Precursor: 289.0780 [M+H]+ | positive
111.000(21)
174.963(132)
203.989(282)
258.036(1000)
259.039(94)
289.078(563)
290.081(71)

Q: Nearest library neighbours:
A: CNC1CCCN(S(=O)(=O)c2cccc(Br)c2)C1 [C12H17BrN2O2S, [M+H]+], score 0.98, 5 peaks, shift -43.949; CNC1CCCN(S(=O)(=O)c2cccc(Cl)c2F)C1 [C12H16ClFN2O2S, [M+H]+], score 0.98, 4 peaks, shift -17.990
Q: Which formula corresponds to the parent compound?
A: C12H17ClN2O2S
Q: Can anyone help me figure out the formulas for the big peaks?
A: 258.036 C11H13ClNO2S+, 203.989 C7H7ClNO2S+, 174.963 C6H4ClO2S+
Q: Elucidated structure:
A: CNC1CCCN(S(=O)(=O)c2ccc(Cl)cc2)C1
Q: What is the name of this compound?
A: 1-(4-chlorobenzenesulfonyl)-N-methylpiperidin-3-amine
Q: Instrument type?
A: Bruker timsTOF Pro 2
Q: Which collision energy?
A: 20 eV
Q: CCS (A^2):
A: 163.5
